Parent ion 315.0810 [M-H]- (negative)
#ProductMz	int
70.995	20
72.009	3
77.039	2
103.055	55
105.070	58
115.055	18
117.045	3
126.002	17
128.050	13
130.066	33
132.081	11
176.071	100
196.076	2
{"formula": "C16H16N2O3S", "fragments": "176.071 C10H10NO2-, 130.066 C9H8N-, 115.055 C9H7-, 105.070 C8H9-, 103.055 C8H7-", "smiles": "Cc1nc(CC(=O)N2Cc3ccccc3CC2C(=O)O)cs1", "instrument": "Bruker timsTOF Pro 2", "collision_energy": "60 eV", "ccs": "187.8"}
